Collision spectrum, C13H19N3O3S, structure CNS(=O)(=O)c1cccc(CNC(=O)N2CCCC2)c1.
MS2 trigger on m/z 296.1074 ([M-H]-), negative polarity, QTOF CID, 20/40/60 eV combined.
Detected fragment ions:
ProductMz | Rel. Int.
--- | ---
93.9965 | 179
133.0772 | 22
161.0715 | 24
170.0285 | 98
197.0389 | 102
225.0339 | 999
232.1447 | 58
296.1078 | 729
Ion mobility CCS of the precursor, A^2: 171.8
